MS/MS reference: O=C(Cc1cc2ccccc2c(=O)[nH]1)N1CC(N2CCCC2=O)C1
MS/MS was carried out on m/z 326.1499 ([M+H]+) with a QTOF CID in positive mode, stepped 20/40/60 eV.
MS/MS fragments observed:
86.0605 3
96.0814 10
98.0603 8
103.0546 10
112.0763 3
124.0764 33
130.0656 4
131.0497 19
141.1029 17
142.0876 36
158.0608 50
167.0821 8
186.0560 12
241.0985 4
326.1504 100
